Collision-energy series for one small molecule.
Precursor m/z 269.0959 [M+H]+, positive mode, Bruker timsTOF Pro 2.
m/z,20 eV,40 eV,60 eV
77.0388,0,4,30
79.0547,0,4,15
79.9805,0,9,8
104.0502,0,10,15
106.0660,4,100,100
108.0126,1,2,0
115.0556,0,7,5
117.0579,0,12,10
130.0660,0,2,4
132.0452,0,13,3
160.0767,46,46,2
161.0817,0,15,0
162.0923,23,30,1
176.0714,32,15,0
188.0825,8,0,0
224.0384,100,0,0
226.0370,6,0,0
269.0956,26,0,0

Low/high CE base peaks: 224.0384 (C10H10NO3S+) / 106.0660 (C7H8N+).
Question: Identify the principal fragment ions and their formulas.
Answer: 224.0384 C10H10NO3S+; 162.0923 C10H12NO+; 160.0767 C10H10NO+; 132.0452 C8H6NO+; 117.0579 C8H7N+; 106.0660 C7H8N+; 104.0502 C7H6N+; 79.0547 C6H7+
Question: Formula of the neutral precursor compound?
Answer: C12H16N2O3S
Question: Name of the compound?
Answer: N-ethyl-4-(2-oxopyrrolidin-1-yl)benzene-1-sulfonamide
Question: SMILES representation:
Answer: CCNS(=O)(=O)c1ccc(N2CCCC2=O)cc1
